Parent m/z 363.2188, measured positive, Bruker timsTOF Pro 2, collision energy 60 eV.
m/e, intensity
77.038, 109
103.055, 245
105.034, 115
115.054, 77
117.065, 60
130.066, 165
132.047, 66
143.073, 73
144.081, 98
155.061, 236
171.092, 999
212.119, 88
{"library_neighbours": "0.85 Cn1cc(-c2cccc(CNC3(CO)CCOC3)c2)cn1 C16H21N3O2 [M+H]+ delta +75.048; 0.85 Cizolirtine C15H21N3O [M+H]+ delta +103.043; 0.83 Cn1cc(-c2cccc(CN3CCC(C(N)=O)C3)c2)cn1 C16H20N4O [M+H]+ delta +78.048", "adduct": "[M+H]+", "candidate_formulas": "C22H26N4O (+2.4 ppm), C14H27F5N4O (+2.8 ppm), C22H34S2 (+3.7 ppm), C17H26F4N4 (+6.0 ppm), C22H31FOS (+9.8 ppm); 36 CHNOPSFCl formulas within 10 ppm", "formula": "C22H26N4O", "fragments": "212.119 C13H14N3+, 171.092 C11H11N2+, 155.061 C10H7N2+, 144.081 C10H10N+, 130.066 C9H8N+, 105.034 C7H5O+, 103.055 C8H7+, 77.038 C6H5+", "smiles": "CC(NCc1cccc(-c2cnn(C)c2)c1)c1ccc(C(=O)N(C)C)cc1"}
